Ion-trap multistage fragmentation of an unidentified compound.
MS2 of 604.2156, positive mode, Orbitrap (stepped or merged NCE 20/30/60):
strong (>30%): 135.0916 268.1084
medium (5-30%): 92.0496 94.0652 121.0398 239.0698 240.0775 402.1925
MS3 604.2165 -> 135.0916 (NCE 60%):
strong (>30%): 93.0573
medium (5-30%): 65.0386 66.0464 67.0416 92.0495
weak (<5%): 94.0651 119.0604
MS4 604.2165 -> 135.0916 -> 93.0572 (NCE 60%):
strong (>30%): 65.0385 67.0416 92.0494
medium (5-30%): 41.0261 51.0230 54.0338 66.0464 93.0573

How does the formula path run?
C32H29F3N5O4+ -(C24H18F3N3O4)-> C8H11N2+ -(C2H4N)-> C6H7N+
Adduct	[M+H]+
Formula	C32H28F3N5O4
Smiles	CCOc1ccc(-n2c(C(C)N(Cc3cccnc3)C(=O)Cc3ccc(OC(F)(F)F)cc3)nc3ncccc3c2=O)cc1
